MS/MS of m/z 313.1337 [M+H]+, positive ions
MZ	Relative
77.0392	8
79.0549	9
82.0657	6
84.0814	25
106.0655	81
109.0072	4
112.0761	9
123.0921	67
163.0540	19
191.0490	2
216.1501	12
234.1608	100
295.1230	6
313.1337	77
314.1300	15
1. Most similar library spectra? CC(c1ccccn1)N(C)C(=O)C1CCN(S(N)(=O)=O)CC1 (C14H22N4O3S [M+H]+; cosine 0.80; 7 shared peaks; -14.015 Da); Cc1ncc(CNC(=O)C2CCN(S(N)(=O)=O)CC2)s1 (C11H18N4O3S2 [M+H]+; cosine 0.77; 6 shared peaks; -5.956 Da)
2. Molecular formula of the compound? C13H20N4O3S
3. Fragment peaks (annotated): 234.1608 C13H20N3O+, 216.1501 C13H18N3+, 123.0921 C7H11N2+, 106.0655 C7H8N+, 84.0814 C5H10N+
4. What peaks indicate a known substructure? 84.0814 = tetrahydropyridinium (piperidine type)
5. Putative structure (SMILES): O=C(NCc1ncccc1C)C1CCN(S(N)(=O)=O)CC1
6. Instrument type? Bruker timsTOF Pro 2
7. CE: 20/40/60 eV combined
8. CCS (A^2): 163.2
